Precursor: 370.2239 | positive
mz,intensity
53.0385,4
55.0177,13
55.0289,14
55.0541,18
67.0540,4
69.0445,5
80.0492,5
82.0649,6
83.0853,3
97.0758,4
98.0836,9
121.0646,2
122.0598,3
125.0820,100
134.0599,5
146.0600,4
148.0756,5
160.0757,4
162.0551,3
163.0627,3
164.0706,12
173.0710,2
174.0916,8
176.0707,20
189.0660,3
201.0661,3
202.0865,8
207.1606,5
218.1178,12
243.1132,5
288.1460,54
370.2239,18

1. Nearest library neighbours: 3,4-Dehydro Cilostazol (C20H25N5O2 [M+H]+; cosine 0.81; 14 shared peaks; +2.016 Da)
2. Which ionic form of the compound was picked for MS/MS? [M+H]+
3. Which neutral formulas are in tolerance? C20H27N5O2 (+0.4 ppm), C20H35NOS2 (+1.7 ppm), C15H30F3N5S (-2.1 ppm), C14H33Cl2N7 (-2.2 ppm), C18H32N3O3P (-4.1 ppm); 17 CHNOPSFCl formulas within 5 ppm
4. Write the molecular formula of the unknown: C20H27N5O2
5. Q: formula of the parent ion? C20H28N5O2+
6. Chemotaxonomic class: Organoheterocyclic compounds > Quinolines and derivatives > Quinolones and derivatives
7. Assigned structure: O=C1CCc2cc(OCCCCc3nnnn3C3CCCCC3)ccc2N1
8. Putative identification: cilostazol
9. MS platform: Orbitrap ID-X
10. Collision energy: merged NCE 20/30/60
